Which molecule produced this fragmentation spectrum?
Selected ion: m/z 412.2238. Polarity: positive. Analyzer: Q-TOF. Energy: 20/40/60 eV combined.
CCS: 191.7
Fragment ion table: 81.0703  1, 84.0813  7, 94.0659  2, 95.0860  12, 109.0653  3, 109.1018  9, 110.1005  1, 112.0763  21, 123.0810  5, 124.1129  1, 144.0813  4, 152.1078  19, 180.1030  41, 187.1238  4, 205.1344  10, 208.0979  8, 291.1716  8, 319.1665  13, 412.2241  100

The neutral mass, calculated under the [M+H]+ assumption, is 412.2238 - 1.0073 = 411.2165 Da.
Candidates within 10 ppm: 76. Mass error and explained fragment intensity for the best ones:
C16H29N9O2S +0.1 ppm, 99%
C20H30FN3O5 -1.0 ppm, 99%
C23H29N3O4 +1.7 ppm, 99%
C18H30ClN7O2 +3.8 ppm, 99%
C17H30N7O3P +4.3 ppm, 99%
Rather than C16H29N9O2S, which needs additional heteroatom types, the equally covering C23H29N3O4 is selected (+1.7 ppm, RDBE 11).
Observed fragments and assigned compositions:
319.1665 C17H23N2O4+, loss of C6H7N
180.1030 C10H14NO2+, loss of C13H16N2O2
152.1078 C9H14NO+, loss of C14H16N2O3
112.0763 C6H10NO+, loss of C17H20N2O3
95.0860 C7H11+, loss of C16H19N3O4
The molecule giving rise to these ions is O=C(Nc1ccccc1)C1CCN(C(=O)CN2C(=O)CC3(CCCCC3)C2=O)CC1 (C23H29N3O4).
